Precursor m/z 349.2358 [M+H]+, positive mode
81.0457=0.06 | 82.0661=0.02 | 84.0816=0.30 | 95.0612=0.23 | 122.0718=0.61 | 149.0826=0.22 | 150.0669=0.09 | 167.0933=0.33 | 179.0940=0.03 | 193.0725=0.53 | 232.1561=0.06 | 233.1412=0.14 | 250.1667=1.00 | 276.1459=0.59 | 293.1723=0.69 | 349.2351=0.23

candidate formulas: C17H28N6O2 (+3.3 ppm), C21H32O4 (-4.4 ppm), C12H26F2N10 (-7.1 ppm), C18H37O2PS (+9.6 ppm); 22 CHNOPSFCl formulas within 10 ppm
formula: C17H28N6O2
fragments: 293.1723 C13H21N6O2+, 250.1667 C12H20N5O+, 122.0718 C6H8N3+
smiles: CNc1nc(C)cc(C(=O)NC2CCN(C(=O)NC(C)(C)C)CC2)n1
instrument: Bruker timsTOF Pro 2
collision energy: stepped 20/40/60 eV
